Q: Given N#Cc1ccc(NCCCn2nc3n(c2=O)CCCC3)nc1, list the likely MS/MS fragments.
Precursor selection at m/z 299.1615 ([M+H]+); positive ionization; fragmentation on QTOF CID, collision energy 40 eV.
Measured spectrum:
strong (>30%): 152.0823 [C7H10N3O+]
medium (5-30%): 82.0652 132.0561 [C7H6N3+] 160.0874 [C9H10N3+] 180.1137 [C9H14N3O+]
weak (<5%): 140.0818 [C6H10N3O+]
Ion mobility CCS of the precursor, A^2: 174.2
